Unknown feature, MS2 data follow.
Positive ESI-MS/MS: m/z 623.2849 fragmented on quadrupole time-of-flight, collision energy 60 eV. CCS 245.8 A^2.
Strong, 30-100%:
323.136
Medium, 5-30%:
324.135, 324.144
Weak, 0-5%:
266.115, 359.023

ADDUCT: [2M+Na]+
NEUTRAL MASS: 300.1474
FORMULA: C17H20N2O3
RDBE: 9
GROUPS: amide, alcohol, benzene ring
SMILES: O=C(c1ncoc1-c1ccccc1)N1CCCCC(CO)C1
NAME: [1-(5-phenyl-1,3-oxazole-4-carbonyl)azepan-3-yl]methanol
